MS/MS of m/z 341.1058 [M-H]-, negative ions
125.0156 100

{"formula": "C19H19ClN2O2", "smiles": "CCN1C(=O)CCc2cc(NC(=O)Cc3ccccc3Cl)ccc21", "name": "2-(2-chlorophenyl)-N-(1-ethyl-2-oxo-1,2,3,4-tetrahydroquinolin-6-yl)acetamide", "instrument": "Orbitrap ID-X", "collision_energy": "30% (normalized)"}
